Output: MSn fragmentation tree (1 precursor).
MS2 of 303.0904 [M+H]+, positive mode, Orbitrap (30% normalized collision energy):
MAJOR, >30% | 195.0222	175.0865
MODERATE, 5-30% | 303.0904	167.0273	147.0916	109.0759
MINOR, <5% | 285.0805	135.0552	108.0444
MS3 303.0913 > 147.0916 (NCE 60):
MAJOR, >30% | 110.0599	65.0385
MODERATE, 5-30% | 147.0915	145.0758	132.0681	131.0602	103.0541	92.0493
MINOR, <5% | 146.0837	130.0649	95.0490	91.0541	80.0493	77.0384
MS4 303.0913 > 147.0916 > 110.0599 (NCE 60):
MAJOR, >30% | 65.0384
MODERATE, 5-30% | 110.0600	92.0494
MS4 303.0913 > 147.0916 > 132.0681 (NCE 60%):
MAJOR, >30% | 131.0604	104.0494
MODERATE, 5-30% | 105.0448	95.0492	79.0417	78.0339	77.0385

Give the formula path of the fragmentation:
C14H15N4O2S+ -(C5H4N2O2S)-> C9H11N2+ -(CH3)-> C8H8N2+
formula: C14H14N4O2S
smiles: Cc1ccnc(NC(=O)CC2CSc3nccc(=O)n32)c1
